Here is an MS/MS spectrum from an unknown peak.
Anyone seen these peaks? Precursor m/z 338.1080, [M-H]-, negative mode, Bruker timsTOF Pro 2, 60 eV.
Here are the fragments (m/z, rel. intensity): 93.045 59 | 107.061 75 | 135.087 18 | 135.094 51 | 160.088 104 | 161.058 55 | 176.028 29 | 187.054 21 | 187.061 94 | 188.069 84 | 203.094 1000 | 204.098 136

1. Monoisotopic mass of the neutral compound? 339.1154
2. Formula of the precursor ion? C17H16N5OS-
3. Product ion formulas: 161.058 C8H7N3O-, 160.088 C9H10N3-, 93.045 C5H5N2-
4. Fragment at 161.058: C8H7N3O-
5. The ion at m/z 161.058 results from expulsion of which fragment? C9H9N2S
6. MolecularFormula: C17H17N5OS
7. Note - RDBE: 12
8. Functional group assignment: amide; benzene ring; pyrimidine
9. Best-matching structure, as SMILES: Cc1ncc(C(=O)Nc2nc(-c3ccccc3)ns2)c(C(C)C)n1
10. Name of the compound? 2-methyl-N-(3-phenyl-1,2,4-thiadiazol-5-yl)-4-(propan-2-yl)pyrimidine-5-carboxamide
